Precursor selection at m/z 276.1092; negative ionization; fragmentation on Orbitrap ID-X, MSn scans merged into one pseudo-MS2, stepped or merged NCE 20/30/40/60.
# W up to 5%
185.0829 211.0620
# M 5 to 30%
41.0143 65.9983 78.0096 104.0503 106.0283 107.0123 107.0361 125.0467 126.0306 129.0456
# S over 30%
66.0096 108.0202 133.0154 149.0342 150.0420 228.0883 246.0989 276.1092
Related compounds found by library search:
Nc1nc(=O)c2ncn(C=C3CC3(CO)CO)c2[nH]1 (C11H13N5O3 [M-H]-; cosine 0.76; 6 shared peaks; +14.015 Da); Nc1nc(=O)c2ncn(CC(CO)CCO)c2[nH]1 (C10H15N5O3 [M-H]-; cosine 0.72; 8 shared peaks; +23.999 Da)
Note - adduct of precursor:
[M-H]-
Formulas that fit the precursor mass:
C8H19F3N3O2P (-0.8 ppm), C9H19ClF3N3O (-1.4 ppm), C12H15N5O3 (-3.7 ppm); 9 CHNOPSFCl formulas within 5 ppm
Formula:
C12H15N5O3
Structure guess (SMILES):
C1C(O)C(CO)C(=C)C1n1cnc2c(=O)nc(N)[nH]c21
Exam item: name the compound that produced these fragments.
Entecavir
